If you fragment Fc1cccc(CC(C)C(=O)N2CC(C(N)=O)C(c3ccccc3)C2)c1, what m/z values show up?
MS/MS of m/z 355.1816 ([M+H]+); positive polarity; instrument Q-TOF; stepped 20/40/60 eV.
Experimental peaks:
109.0454:100 129.0706:12 137.0769:13 145.0655:17 174.0922:31 191.1186:60 338.1563:7 355.1822:39
CCS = 180.8
